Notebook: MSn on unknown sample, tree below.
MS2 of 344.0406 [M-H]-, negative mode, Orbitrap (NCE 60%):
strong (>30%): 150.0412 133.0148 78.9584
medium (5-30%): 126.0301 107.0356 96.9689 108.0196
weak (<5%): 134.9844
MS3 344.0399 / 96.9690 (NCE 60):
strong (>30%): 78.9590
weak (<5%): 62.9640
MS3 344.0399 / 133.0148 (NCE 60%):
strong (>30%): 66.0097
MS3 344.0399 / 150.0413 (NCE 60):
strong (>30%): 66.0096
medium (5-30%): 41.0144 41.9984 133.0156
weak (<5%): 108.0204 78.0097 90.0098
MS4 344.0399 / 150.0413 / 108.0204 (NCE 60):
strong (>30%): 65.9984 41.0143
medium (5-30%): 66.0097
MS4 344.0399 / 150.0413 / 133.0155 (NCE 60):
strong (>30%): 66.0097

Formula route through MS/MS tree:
C10H11N5O7P-, minus C10H9N5O3 gives H2O4P-
- State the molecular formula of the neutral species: C10H12N5O7P
- Propose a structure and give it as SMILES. O1CC2OC(N3C=NC4C(=O)N=C(N)N=C43)C(O)C2OP1(=O)O
